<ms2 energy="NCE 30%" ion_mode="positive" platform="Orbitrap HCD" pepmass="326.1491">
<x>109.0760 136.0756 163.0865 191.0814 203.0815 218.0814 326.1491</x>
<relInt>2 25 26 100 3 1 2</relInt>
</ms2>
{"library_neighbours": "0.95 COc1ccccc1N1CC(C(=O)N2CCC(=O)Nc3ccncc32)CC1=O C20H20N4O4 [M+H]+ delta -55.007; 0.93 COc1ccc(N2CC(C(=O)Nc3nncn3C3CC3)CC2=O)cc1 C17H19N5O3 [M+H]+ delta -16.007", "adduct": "[M+H]+", "formula": "C18H19N3O3", "fragments": "191.0814 C10H11N2O2+, 163.0865 C9H11N2O+, 136.0756 C8H10NO+", "rdbe": "11", "smiles": "COc1ccc(N2CC(C(=O)Nc3cc(C)ccn3)CC2=O)cc1"}
